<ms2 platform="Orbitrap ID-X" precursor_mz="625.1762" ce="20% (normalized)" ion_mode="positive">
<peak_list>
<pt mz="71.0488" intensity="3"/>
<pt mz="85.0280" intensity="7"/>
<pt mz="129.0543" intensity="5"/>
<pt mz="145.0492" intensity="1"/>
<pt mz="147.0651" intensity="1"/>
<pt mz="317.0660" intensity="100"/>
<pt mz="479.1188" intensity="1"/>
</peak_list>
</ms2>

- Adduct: [M+H]+
- The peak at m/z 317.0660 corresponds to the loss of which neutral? C12H20O9
- What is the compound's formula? C28H32O16
- npclassifier: Shikimates and Phenylpropanoids > Flavonoids
- Substructure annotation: phenol, alcohol, methoxy, glycoside, benzene ring
- Please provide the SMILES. COc1cc(-c2oc3cc(O)cc(O)c3c(=O)c2OC2OC(COC3OC(C)C(O)C(O)C3O)C(O)C(O)C2O)ccc1O
